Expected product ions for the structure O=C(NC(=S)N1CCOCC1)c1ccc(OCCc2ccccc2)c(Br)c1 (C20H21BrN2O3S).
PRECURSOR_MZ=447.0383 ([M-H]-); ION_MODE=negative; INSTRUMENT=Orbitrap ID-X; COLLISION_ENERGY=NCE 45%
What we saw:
57.975:100; 78.918:45; 150.986:5; 170.945:16; 174.956:3; 197.932:2; 201.909:11; 229.904:6; 252.975:4; 255.907:55; 263.049:9; 294.955:8; 311.958:8; 334.976:7; 341.970:5; 447.041:8
